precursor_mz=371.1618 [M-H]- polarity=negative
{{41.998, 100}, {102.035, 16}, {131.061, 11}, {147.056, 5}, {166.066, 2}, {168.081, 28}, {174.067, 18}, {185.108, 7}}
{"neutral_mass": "372.1699", "formula": "C21H20N6O", "fragments": "185.108 C12H13N2-, 168.081 C12H10N-, 102.035 C7H4N-, 41.998 CNO-", "groups": "amide, benzene ring, indole", "smiles": "O=C(NC1CCCc2c1[nH]c1ccccc21)C(c1ccccc1)n1cnnn1", "name": "(2S)-2-phenyl-N-(2,3,4,9-tetrahydro-1H-carbazol-1-yl)-2-(1H-tetrazol-1-yl)acetamide", "instrument": "Orbitrap ID-X", "collision_energy": "NCE 60"}
